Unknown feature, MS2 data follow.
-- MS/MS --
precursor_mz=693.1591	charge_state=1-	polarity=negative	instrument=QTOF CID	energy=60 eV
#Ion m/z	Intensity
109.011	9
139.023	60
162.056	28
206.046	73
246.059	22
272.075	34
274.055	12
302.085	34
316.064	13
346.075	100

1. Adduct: [2M-H]-
2. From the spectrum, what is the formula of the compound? C17H17NO5S
3. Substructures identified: carboxylic acid; amide; methoxy; benzene ring; thiophene
4. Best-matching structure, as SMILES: C(=O)(Nc1cc(COC)cc(C(=O)O)c1)c1cc2c(s1)CCOC2
